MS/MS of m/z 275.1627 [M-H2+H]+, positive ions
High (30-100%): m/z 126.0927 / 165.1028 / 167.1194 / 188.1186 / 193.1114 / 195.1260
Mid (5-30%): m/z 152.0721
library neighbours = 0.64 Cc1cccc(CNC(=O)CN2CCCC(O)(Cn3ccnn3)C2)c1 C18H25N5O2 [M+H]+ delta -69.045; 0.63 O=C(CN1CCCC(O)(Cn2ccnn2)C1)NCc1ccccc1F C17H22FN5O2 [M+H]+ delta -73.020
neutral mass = 276.1699
candidate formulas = C10H21FN6O2 (+0.3 ppm), C13H20N6O (+4.4 ppm), C15H26F2S (-4.5 ppm), C18H22F2 (+7.7 ppm), C8H20F4N6 (+9.1 ppm); 13 CHNOPSFCl formulas within 10 ppm
formula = C13H20N6O
precursor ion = C13H19N6O+
smiles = c1nn(CCN2CCC(O)(Cn3ccnn3)C2)cc1C
instrument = Bruker timsTOF Pro 2
collision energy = 20 eV
ccs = 159.7
